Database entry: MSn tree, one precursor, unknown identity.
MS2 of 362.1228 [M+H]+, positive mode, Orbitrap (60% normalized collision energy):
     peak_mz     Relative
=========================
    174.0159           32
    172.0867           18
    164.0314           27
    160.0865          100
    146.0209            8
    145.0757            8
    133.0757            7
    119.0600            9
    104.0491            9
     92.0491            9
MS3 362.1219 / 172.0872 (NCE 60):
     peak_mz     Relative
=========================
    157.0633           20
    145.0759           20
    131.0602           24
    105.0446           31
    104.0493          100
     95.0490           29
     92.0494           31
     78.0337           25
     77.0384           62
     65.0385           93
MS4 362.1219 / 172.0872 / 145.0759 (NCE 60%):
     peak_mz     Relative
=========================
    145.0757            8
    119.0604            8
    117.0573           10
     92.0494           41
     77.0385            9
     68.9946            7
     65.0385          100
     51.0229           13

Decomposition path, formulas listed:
C17H15F3N5O+, minus C7H5F3N2O gives C10H10N3+, minus CHN gives C9H9N2+
{"formula": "C17H14F3N5O", "smiles": "Cc1cc2ncc3c(n2n1)CCN(C(=O)c1ccc(C(F)(F)F)nc1)C3"}
